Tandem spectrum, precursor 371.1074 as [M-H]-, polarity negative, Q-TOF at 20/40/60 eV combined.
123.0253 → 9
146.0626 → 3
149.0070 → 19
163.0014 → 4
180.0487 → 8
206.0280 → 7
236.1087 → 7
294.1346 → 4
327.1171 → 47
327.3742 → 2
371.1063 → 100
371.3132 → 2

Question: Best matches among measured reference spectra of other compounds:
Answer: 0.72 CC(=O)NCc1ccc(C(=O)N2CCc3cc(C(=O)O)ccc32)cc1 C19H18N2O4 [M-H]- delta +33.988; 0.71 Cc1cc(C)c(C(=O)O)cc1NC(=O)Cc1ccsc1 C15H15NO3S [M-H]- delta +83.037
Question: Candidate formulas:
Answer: C17H14F2N6O2 (+0.1 ppm), C19H20N2O4S (+0.8 ppm), C18H22ClFO5 (+1.9 ppm), C18H23Cl2FN2O (-6.6 ppm), C16H22Cl2N4O2 (+7.2 ppm); 125 CHNOPSFCl formulas within 10 ppm
Question: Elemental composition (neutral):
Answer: C19H20N2O4S
Question: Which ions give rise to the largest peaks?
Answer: 327.1171 C18H19N2O2S-, 206.0280 C10H8NO2S-, 180.0487 C9H10NOS-, 149.0070 C8H5OS-, 146.0626 C9H8NO-
Question: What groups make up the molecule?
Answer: carboxylic acid, amide, lactam, benzene ring, thiophene
Question: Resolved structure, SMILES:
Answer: CN(Cc1ccc(C(=O)O)cc1)C(=O)C1CC(=O)N(C)C1c1cccs1
